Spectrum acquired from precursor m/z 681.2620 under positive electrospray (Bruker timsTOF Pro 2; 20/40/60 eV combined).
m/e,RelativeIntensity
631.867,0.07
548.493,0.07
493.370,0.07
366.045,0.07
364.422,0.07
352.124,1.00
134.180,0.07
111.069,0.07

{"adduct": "[2M+Na]+", "formula": "C17H19N3O4", "rdbe": "10"}
